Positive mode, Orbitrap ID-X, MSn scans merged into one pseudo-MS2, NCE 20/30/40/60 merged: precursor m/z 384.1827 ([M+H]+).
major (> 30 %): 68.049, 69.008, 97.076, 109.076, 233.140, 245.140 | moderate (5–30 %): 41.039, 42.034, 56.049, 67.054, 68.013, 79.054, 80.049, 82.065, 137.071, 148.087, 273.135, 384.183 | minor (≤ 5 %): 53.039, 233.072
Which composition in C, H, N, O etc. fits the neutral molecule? C20H22FN5O2
Assigned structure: CCCc1cc(=O)n(CC(=O)Nc2cccc(F)c2)c(-n2nc(C)cc2C)n1
